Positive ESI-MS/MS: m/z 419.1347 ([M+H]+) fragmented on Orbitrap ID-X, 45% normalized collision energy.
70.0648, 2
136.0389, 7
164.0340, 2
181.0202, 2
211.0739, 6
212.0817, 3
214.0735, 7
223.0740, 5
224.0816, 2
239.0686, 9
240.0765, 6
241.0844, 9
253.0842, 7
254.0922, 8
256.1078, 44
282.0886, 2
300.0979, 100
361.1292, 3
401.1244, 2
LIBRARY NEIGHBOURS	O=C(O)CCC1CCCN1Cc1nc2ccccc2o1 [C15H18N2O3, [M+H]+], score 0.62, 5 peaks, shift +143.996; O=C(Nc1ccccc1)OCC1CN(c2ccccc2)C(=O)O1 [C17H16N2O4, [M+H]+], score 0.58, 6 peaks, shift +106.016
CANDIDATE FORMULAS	C14H28ClFN4O3S2 (-0.3 ppm), C22H18N4O5 (-0.7 ppm), C16H19N8O4P (+1.8 ppm), C15H23FN6O3S2 (+4.1 ppm); 104 CHNOPSFCl formulas within 5 ppm
FORMULA	C22H18N4O5
SMILES	COc1ccc(-c2ccnc3cc(C(=O)Nc4ccc5c(c4)OCO5)nn23)cc1OC
NAME	N-(2H-1,3-BENZODIOXOL-5-YL)-7-(3,4-DIMETHOXYPHENYL)PYRAZOLO[1,5-A]PYRIMIDINE-2-CARBOXAMIDE
